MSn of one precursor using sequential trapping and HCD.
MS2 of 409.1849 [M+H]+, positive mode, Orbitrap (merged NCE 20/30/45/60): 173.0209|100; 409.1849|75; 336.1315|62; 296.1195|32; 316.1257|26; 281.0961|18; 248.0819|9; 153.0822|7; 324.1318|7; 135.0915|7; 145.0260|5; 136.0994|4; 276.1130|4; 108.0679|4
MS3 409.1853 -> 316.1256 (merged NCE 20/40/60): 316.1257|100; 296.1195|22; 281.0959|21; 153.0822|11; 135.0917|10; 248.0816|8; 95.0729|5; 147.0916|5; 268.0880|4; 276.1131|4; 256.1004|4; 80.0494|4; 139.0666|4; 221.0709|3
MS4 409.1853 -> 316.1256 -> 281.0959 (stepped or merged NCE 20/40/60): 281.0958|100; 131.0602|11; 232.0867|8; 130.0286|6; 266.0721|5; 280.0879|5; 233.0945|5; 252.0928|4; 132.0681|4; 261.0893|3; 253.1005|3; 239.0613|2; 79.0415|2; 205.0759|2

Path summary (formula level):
C20H24F3N4O2+ -(C3H8FNO)-> C17H16F2N3O+ -(CH4F)-> C16H12FN3O+
- Best-fit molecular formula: C20H23F3N4O2
- Report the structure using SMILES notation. CCC(=O)NCc1nc2c(n1CC)CN(C(=O)c1ccccc1C(F)(F)F)CC2
